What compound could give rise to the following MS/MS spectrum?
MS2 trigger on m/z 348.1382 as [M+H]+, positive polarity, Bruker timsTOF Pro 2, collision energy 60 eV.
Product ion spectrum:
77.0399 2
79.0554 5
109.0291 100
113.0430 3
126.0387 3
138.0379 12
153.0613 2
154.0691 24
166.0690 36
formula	C17H21N3O3S
smiles	Cc1occc1C(=O)NCC(=O)NCCc1nc2c(s1)CCCC2
name	2-[(2-methylfuran-3-yl)formamido]-N-[2-(4,5,6,7-tetrahydro-1,3-benzothiazol-2-yl)ethyl]acetamide
